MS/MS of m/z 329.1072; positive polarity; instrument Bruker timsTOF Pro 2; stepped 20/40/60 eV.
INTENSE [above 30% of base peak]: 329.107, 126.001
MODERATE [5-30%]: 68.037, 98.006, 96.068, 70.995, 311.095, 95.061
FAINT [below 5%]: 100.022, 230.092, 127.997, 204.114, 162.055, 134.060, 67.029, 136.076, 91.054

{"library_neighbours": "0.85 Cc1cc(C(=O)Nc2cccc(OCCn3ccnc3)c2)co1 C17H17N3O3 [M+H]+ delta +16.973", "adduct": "[M+H]+", "candidate_formulas": "C16H16N4O2S (+1.6 ppm), C13H20ClF3N2S (+3.5 ppm), C21H13FN2O (-3.9 ppm), C10H21ClN4O4S (+8.3 ppm); 72 CHNOPSFCl formulas within 10 ppm", "formula": "C16H16N4O2S", "fragments": "126.001 C5H4NOS+, 98.006 C4H4NS+, 68.037 C3H4N2+", "smiles": "Cc1ncsc1C(=O)Nc1cccc(OCCn2ccnc2)c1", "name": "N-{3-[2-(1H-imidazol-1-yl)ethoxy]phenyl}-4-methyl-1,3-thiazole-5-carboxamide"}
